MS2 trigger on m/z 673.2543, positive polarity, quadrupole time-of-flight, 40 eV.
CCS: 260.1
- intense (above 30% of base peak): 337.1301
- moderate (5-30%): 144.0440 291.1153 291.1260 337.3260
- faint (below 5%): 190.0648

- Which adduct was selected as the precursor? [2M+H]+
- If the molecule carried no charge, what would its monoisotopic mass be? 336.1222
- MolecularFormula: C18H16N4O3
- Assign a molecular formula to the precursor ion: C36H33N8O6+
- Assign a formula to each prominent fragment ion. 337.1301 C18H17N4O3+; 291.1260 C17H15N4O+; 144.0440 C9H6NO+
- Molecular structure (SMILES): O=C(NCC(C(=O)O)c1ccccc1)c1ccc(-n2ccnn2)cc1
